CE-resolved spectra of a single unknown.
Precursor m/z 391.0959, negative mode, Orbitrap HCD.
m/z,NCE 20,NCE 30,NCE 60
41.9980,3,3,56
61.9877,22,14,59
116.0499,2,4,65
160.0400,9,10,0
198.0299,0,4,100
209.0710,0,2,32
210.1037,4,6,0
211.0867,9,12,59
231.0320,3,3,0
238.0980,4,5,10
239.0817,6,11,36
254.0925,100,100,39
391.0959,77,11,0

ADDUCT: [M-H]-
FRAGMENTS: 211.0867 C13H11N2O-; 198.0299 C10H4N3O2-; 116.0499 C8H6N-; 41.9980 CNO-
FORMULA: C21H17ClN4O2
SMILES: O=C(c1cccc2[nH]ccc12)N1CCCC1c1nc(-c2cccc(Cl)c2)no1
NAME: 4-{2-[3-(3-CHLOROPHENYL)-1,2,4-OXADIAZOL-5-YL]PYRROLIDINE-1-CARBONYL}-1H-INDOLE
